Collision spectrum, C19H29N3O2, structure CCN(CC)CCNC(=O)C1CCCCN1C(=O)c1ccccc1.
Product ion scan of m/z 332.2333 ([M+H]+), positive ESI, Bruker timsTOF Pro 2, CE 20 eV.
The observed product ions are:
over 30%: m/z 188.1080 [C12H14NO+] / 216.1029 [C13H14NO2+] / 332.2343 [C19H30N3O2+]
5 to 30%: m/z 100.1123 [C6H14N+] / 183.1503 [C10H19N2O+] / 259.1455 [C15H19N2O2+]
up to 5%: m/z 105.0339 [C7H5O+] / 176.0715 [C10H10NO2+] / 314.2220 [C19H28N3O+]
Collision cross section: 177.8
